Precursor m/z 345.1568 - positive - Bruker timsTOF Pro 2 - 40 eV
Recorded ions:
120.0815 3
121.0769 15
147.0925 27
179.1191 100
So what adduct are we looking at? [M+H]+
Which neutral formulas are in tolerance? C16H25ClN2O4 (-2.2 ppm), C17H20N4O4 (+3.1 ppm), C9H25ClN8O2S (-4.2 ppm), C11H29N4O2PS2 (+7.5 ppm); 61 CHNOPSFCl formulas within 10 ppm
Composition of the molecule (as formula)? C17H20N4O4
Main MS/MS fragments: 179.1191 C10H15N2O+, 147.0925 C9H11N2+, 121.0769 C7H9N2+, 120.0815 C8H10N+
Output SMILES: COCCn1cc2c(n1)C(NC(=O)c1cncc(C(=O)O)c1)CCC2
